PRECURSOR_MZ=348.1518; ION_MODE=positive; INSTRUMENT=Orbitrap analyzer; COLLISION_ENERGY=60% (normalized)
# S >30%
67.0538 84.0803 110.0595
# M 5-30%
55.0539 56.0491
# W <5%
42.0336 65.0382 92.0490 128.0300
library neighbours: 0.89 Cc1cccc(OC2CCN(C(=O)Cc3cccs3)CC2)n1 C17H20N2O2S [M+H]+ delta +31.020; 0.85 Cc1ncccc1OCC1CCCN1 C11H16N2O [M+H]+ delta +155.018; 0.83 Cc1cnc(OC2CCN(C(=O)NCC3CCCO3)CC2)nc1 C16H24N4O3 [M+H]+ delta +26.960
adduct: [M+H]+
neutral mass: 347.1445
candidate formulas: C18H19F2N3O2 (0.0 ppm), C13H17N9O3 (-2.6 ppm), C13H19F6N3O (+3.7 ppm); 32 CHNOPSFCl formulas within 5 ppm
formula: C18H19F2N3O2
precursor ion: C18H20F2N3O2+
fragments: 110.0595 C6H8NO+; 84.0803 C5H10N+; 67.0538 C5H7+; 56.0491 C3H6N+; 55.0539 C4H7+
smiles: Cc1cccc(OC2CCN(C(=O)Nc3c(F)cccc3F)CC2)n1
